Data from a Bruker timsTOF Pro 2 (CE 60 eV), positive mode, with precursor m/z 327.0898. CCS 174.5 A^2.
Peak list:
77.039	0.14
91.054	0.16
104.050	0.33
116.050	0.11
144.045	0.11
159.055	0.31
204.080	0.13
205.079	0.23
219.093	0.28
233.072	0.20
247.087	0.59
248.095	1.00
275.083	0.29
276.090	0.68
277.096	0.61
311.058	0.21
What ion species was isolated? [M+H]+. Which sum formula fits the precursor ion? C18H16ClN2O2+. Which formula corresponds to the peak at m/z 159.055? C9H7N2O+. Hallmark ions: 91.054 = benzyl/tropylium, 77.039 = phenyl. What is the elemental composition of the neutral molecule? C18H15ClN2O2. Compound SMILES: COc1ccc(C=C(Cl)c2nc3c(C)cccc3c(=O)[nH]2)cc1. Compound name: 2-[1-chloro-2-(4-methoxyphenyl)ethenyl]-8-methyl-3,4-dihydroquinazolin-4-one.
